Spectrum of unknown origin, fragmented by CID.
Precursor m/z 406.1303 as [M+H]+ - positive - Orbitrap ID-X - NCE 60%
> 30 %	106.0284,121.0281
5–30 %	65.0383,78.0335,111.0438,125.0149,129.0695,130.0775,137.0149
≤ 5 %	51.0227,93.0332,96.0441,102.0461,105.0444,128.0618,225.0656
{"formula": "C23H20ClN3O2", "smiles": "c1cc(C(=O)Nc2ccc(C(=O)NCC3(c4ccc(Cl)cc4)CC3)cc2)ccn1"}
